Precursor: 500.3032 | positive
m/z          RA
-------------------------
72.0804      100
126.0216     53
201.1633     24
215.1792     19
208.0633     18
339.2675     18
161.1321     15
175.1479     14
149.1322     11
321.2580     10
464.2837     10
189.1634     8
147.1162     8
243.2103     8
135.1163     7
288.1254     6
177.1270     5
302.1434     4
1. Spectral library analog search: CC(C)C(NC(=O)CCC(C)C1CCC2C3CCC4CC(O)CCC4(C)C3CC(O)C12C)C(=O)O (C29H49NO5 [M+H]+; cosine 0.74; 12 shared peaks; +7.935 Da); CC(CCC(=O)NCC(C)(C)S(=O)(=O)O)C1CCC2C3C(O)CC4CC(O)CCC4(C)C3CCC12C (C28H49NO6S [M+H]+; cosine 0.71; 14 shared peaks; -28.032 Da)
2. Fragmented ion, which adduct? [M+H]+
3. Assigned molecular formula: C26H45NO6S
4. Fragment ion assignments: 201.1633 C15H21+, 126.0216 C2H8NO3S+, 72.0804 C4H10N+
5. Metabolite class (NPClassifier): Terpenoids / Steroids
6. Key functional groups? amide, alcohol, sulfonic acid, steroid-type tetracycle
7. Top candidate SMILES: CC(CCC(=O)NCCS(=O)(=O)O)C1CCC2C3C(O)CC4CC(O)CCC4(C)C3CCC12C
8. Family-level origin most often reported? Hominidae
9. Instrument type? Orbitrap ID-X
10. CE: NCE 30%
